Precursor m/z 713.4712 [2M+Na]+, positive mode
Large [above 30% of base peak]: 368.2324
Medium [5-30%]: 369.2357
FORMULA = C20H31N3O2
RDBE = 7
INSTRUMENT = Bruker timsTOF Pro 2
COLLISION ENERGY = 40 eV
CCS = 266.1
